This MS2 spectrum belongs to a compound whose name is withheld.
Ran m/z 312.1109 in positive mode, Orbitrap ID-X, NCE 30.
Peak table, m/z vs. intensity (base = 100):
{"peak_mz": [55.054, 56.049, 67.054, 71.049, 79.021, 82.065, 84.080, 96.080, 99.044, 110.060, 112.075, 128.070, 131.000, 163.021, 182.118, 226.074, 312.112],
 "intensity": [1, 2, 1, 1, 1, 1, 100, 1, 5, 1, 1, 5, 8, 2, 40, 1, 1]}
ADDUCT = [M+H]+
FRAGMENTS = 182.118 C10H16NO2+, 131.000 C4H4ClN2O+, 84.080 C5H10N+
FORMULA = C14H18ClN3O3
GROUPS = amide; piperidine; pyrimidine; aryl chloride
SMILES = O=C(C1CCCO1)N1CCC(Oc2ncc(Cl)cn2)CC1
